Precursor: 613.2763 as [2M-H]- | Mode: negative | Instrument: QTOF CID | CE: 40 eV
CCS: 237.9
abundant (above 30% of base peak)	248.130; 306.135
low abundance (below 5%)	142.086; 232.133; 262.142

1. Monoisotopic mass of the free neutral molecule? 307.1420
2. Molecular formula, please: C16H21NO5
3. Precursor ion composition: C32H41N2O10-
4. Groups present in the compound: carboxylic acid; amide; benzene ring
5. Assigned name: 2-[3-methyl-4-(3-methyloxane-3-amido)phenoxy]acetic acid
6. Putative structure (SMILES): N(C(=O)C1(C)CCCOC1)c1ccc(OCC(=O)O)cc1C
